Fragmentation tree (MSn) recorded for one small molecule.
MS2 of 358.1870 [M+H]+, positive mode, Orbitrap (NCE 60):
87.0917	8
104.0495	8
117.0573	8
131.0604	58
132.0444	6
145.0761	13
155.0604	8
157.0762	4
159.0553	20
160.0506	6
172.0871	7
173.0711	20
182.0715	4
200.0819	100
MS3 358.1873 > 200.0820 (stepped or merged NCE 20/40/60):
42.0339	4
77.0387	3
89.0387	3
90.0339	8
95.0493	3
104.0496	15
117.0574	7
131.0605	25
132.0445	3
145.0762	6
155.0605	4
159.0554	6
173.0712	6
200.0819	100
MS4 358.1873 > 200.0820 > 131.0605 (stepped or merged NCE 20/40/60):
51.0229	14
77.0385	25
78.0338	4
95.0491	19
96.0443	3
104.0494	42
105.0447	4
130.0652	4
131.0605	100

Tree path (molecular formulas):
C18H24N5O3+ -(C7H14N2O2)-> C11H10N3O+ -(C3H3NO)-> C8H7N2+
{"formula": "C18H23N5O3", "smiles": "Cc1ccn(-c2ccccc2NC(=O)N2CCN(C(=O)C(C)O)CC2)n1"}
